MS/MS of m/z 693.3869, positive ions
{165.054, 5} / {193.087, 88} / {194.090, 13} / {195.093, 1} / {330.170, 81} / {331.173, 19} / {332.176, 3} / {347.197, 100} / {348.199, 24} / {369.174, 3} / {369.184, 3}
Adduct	[2M+H]+
Formula	C19H26N2O4
Smiles	CCOc1ccc(C(=O)NC2C3CCC(C3)C2C(N)=O)cc1OCC
Instrument	Bruker timsTOF Pro 2
Collision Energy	20/40/60 eV combined
Ccs	263.0
